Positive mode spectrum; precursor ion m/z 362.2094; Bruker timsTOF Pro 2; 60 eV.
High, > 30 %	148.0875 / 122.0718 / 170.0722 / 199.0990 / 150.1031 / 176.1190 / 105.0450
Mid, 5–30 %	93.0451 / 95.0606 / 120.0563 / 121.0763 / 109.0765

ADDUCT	[M+H]+
PRECURSOR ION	C20H24N7+
FORMULA	C20H23N7
RDBE	13
SMILES	Cc1ccc(N2CCCN(c3cc(C)nc(-c4ccccn4)n3)CC2)nn1
